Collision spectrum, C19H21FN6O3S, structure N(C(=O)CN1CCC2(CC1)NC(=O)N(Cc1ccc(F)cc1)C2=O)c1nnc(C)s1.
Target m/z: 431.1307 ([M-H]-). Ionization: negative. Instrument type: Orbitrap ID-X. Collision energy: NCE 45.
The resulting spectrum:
57.975 13
72.986 5
81.045 3
114.012 81
260.083 25
288.114 100
358.131 2
